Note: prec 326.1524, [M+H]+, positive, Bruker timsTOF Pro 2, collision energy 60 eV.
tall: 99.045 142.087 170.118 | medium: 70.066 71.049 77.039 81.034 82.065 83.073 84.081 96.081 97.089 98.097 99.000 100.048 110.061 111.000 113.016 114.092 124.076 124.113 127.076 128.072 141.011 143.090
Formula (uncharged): C17H24ClNO3. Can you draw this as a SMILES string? CCOC(=O)C1CCCN(CCCOc2ccccc2Cl)C1.
